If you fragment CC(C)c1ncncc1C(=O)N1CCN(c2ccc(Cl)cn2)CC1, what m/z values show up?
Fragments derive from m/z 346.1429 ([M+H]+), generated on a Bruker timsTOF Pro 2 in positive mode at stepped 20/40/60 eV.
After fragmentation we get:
s 30-100%: 131.0608	149.0712	346.1432. m 5-30%: 77.0392	94.0650	104.0500	119.0608	121.0763	151.0869	155.0374	198.0795. w 0-5%: 107.0608	122.0604	196.0639	302.1057.
Collision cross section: 184.3
